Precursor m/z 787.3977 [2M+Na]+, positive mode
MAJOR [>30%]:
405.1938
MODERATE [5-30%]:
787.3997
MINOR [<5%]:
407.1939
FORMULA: C18H30N4O3S
PRECURSOR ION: C36H60N8NaO6S2+
INSTRUMENT: Bruker timsTOF Pro 2
COLLISION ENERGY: 20 eV
CCS: 269.2
